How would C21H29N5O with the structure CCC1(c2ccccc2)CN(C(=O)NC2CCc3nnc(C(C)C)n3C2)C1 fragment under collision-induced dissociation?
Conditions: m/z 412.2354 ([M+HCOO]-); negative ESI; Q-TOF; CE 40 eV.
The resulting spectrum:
m/z: 148.0888 162.1024 205.1090 207.1253 234.1350 366.2303
RA: 7 21 100 4 42 42
annotation: [C8H10N3-] [C9H12N3-] [C10H13N4O-] [C10H15N4O-] [C11H16N5O-] [C21H28N5O-]
CCS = 211.8
